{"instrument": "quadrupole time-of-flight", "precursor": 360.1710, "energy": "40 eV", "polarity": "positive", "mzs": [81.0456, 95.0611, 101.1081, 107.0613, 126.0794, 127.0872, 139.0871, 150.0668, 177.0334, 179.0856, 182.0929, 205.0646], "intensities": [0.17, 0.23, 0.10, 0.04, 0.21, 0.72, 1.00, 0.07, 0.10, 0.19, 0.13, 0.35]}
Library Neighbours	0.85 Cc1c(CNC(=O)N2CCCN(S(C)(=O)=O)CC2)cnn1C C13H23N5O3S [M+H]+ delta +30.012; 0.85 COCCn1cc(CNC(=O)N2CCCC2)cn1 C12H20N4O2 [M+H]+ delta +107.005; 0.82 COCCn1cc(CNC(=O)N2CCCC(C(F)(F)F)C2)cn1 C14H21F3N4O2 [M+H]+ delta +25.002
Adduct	[M+H]+
Formula	C14H25N5O4S
Smiles	COCCn1cc(CNC(=O)N2CCCN(S(C)(=O)=O)CC2)cn1
